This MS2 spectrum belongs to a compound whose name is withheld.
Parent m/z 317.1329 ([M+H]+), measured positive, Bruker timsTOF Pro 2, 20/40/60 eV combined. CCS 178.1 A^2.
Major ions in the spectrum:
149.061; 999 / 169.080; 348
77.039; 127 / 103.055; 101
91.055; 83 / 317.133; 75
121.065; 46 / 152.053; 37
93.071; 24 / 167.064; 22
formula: C17H20N2O2S
groups: amide; phenol; benzene ring; piperidine; thiazole
smiles: CCc1cc(C(=O)N2CCC(c3nccs3)CC2)ccc1O
